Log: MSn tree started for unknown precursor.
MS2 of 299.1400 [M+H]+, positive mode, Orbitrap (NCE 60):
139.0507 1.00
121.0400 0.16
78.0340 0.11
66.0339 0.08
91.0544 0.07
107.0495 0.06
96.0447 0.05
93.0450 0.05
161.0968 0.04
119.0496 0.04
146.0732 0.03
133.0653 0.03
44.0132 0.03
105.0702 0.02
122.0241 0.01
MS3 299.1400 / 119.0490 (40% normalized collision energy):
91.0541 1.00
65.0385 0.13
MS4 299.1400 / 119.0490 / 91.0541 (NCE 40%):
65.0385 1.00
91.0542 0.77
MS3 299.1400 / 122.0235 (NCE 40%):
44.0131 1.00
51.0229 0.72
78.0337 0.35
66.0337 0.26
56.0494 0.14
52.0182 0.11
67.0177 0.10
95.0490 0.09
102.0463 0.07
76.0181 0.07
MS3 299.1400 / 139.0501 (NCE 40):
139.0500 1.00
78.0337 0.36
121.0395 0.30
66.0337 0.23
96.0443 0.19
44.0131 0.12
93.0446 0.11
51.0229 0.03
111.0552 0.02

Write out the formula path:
C17H19N2O3+, minus C9H12N2O2 gives C8H7O+, minus CO gives C7H7+
C17H19N2O3+, minus C11H15NO gives C6H4NO2+
C17H19N2O3+, minus C11H12O gives C6H7N2O2+
What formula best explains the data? C17H18N2O3. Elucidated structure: CC1(C)CC(NC(=O)c2cc[nH]c(=O)c2)c2ccccc2O1.
